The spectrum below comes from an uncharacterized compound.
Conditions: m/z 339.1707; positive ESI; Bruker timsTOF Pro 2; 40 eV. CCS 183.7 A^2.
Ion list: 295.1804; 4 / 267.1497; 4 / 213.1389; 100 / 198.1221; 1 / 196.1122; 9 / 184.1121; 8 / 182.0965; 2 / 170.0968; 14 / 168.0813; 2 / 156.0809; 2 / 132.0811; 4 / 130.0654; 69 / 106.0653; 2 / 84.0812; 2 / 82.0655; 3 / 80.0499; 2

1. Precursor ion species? [M+H]+
2. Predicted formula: C20H22N2O3
3. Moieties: carboxylic acid, amide, benzene ring, pyridine, piperidine
4. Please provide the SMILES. O=C(O)C1(C(=O)N2CCC(c3ccnc4ccccc34)CC2)CCC1
